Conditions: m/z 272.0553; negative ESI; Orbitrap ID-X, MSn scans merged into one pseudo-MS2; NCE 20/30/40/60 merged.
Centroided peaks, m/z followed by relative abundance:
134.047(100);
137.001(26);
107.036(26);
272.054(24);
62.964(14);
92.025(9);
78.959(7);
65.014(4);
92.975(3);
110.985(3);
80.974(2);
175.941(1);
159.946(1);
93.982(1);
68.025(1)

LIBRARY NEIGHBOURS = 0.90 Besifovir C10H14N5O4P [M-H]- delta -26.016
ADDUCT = [M-H]-
FORMULA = C8H12N5O4P
FRAGMENTS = 137.001 C3H6O4P-; 134.047 C5H4N5-; 62.964 O2P-
CLASS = Imidazopyrimidines / Purines and purine derivatives
SMILES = OP(=O)(O)COCCn1cnc2c(N)ncnc21
NAME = Adefovir
